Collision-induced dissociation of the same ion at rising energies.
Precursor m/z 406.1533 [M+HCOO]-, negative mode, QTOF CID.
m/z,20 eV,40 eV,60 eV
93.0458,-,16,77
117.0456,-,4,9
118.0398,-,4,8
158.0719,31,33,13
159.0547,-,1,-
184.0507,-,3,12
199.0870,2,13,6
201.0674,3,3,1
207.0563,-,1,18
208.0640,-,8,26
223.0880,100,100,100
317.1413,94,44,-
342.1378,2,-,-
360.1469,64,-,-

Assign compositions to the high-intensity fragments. 360.1469 C20H18N5O2-; 317.1413 C19H17N4O-; 223.0880 C14H11N2O-; 208.0640 C11H6N5-; 207.0563 C13H7N2O-; 184.0507 C10H6N3O-; 158.0719 C9H8N3-; 93.0458 C5H5N2-. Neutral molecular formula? C20H19N5O2. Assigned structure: Cc1c(C(=O)N2CCc3ccccc3C2C(N)=O)cnn1-c1ccncc1.
